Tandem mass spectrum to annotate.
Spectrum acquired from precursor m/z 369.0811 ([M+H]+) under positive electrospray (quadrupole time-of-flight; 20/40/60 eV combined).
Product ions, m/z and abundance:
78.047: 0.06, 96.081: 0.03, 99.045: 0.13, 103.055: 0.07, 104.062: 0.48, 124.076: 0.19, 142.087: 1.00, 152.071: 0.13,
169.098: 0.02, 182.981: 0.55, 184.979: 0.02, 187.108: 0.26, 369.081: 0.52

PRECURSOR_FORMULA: C16H22BrN2O3+. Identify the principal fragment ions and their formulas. 187.108 C8H15N2O3+, 182.981 C8H8Br+, 152.071 C8H10NO2+, 142.087 C7H12NO2+, 124.076 C7H10NO+, 104.062 C8H8+, 103.055 C8H7+, 99.045 C5H7O2+. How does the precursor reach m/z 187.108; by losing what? C8H7Br. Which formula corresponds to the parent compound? C16H21BrN2O3. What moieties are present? carboxylic acid, amide, tertiary amine, benzene ring, piperidine, aryl bromide. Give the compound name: 1-({[1-(4-bromophenyl)ethyl]carbamoyl}methyl)piperidine-3-carboxylic acid. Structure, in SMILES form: OC(=O)C1CCCN(CC(=O)NC(C)c2ccc(Br)cc2)C1.
